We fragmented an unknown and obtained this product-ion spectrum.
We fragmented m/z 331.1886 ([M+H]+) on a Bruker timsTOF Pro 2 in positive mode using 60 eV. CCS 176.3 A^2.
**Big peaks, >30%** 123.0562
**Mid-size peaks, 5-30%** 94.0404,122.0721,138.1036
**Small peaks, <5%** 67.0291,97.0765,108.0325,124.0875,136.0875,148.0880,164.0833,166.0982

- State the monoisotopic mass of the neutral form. 330.1804
- Parent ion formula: C16H23N6O2+
- Assign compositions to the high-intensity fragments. 138.1036 C7H12N3+, 123.0562 C6H7N2O+, 122.0721 C6H8N3+
- Assignment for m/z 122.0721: C6H8N3+
- The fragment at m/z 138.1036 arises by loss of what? C9H11N3O2
- Provide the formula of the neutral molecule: C16H22N6O2
- What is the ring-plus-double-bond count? 9
- Which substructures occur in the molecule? amide, aniline nitrogen, morpholine, pyrazole, pyrimidine
- Elucidated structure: CCc1cc(C(=O)N2CCOC(c3ccnc(N(C)C)n3)C2)[nH]n1
